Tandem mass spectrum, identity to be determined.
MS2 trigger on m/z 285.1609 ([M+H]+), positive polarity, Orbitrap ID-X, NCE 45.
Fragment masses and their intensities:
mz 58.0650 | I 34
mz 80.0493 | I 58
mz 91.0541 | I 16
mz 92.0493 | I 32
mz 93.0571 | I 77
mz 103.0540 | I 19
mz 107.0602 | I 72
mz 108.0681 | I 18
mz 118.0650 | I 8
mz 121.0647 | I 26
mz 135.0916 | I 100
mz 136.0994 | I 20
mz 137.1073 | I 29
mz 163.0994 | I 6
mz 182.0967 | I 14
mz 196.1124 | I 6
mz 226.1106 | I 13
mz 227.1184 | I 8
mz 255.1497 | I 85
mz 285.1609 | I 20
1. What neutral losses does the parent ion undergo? CH2O (formaldehyde) to 255.1497
2. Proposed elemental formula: C17H20N2O2
3. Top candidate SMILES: OCC(C(=O)N(CC)Cc1ccncc1)c1ccccc1
4. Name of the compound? tropicamide
